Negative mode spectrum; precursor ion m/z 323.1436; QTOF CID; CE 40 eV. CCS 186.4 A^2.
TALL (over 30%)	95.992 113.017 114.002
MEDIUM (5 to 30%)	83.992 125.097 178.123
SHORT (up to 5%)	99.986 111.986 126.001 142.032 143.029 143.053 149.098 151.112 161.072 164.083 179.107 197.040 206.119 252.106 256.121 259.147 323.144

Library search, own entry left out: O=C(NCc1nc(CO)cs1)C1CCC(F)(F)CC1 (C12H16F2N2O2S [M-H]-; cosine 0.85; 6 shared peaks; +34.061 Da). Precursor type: [M-H]-. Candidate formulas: C16H24N2O3S (+0.3 ppm), C21H21FO2 (-5.2 ppm), C16H21FN2O4 (+7.2 ppm), C14H23F3N2OS (+7.9 ppm), C11H22ClFN6O2 (+9.9 ppm); 39 CHNOPSFCl formulas within 10 ppm. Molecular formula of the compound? C16H24N2O3S. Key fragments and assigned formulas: 114.002 C4H4NOS-; 113.017 C4H5N2S-; 95.992 C4H2NS-. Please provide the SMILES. O=C(NCc1nc(CO)cs1)C1CC(O)(C2CCCCC2)C1. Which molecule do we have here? 3-cyclohexyl-3-hydroxy-N-{[4-(hydroxymethyl)-1,3-thiazol-2-yl]methyl}cyclobutane-1-carboxamide.
